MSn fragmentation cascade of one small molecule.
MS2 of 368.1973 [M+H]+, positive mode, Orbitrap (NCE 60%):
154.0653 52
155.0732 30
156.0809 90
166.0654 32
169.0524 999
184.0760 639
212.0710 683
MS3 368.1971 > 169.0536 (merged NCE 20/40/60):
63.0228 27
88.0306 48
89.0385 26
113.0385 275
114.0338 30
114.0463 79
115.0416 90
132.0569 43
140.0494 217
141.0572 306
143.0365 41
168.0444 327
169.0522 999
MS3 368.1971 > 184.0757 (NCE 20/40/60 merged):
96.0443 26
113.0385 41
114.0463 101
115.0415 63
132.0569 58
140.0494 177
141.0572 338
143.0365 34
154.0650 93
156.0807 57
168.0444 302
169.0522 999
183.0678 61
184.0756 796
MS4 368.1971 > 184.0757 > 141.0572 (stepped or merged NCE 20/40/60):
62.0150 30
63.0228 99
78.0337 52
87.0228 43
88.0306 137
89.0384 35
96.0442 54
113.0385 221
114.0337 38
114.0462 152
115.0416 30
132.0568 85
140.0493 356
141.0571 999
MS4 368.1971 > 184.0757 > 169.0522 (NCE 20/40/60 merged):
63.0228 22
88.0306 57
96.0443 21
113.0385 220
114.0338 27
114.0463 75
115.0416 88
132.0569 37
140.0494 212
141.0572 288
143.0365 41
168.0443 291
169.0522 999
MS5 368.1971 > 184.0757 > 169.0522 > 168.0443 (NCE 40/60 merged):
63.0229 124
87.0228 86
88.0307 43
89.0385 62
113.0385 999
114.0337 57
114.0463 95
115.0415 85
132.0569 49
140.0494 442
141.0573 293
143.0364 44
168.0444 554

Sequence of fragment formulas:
C21H26N3O3+ -(C9H16N2O2)-> C12H10NO+ -(C2H3O)-> C10H7N+
C21H26N3O3+ -(C9H16N2O2)-> C12H10NO+ -(CH3)-> C11H7NO+ -(H)-> C11H6NO+
- Anyone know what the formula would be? C21H25N3O3
- Output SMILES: COc1ccc(C(=O)N2CCC(N(C)C(C)=O)CC2)cc1-c1ccccn1
- Record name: N-{1-[4-methoxy-3-(pyridin-2-yl)benzoyl]piperidin-4-yl}-N-methylacetamide
